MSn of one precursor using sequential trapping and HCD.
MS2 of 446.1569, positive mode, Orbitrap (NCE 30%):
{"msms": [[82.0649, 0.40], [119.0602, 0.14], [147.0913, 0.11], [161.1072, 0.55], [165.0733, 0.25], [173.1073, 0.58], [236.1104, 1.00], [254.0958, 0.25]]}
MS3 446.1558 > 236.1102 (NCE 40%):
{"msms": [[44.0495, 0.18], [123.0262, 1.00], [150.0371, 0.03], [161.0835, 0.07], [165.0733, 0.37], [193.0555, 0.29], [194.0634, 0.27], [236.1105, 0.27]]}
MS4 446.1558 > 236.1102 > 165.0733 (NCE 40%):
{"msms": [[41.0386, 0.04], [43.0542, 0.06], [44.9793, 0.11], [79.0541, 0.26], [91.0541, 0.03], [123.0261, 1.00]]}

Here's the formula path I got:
C22H28N3O3S2+ -(C9H10N2O2S)-> C13H18NOS+ -(C3H5NO)-> C10H13S+
1. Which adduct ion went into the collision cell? [M+H]+
2. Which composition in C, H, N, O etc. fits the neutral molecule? C22H27N3O3S2
3. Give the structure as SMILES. CC(C)Sc1ccc(CC(=O)NCCN2c3ccccc3N(C3CC3)S2(=O)=O)cc1
